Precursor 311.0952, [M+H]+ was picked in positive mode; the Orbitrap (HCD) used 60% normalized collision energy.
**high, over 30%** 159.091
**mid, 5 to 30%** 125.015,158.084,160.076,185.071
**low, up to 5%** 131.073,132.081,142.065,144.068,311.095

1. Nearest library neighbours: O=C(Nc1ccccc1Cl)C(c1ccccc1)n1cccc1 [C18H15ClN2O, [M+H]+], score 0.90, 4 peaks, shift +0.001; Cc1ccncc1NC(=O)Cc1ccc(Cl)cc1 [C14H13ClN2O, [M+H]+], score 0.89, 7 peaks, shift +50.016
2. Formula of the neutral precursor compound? C18H15ClN2O
3. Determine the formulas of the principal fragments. 185.071 C11H9N2O+; 159.091 C10H11N2+; 158.084 C10H10N2+; 125.015 C7H6Cl+
4. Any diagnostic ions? 125.015 = chlorobenzyl
5. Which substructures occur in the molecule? amide; benzene ring; pyridine; aryl chloride
6. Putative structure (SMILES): Cc1ccc2c(NC(=O)Cc3ccc(Cl)cc3)cccc2n1
